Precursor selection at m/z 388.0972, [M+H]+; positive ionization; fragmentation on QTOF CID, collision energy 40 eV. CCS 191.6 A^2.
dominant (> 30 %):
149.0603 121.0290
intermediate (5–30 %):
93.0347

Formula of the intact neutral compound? C18H17N3O5S. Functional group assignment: ester, benzene ring, pyrazole. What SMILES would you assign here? c1ccc(S(=O)(=O)n2nc(OC(=O)c3ccccc3OCC)cc2N)cc1.
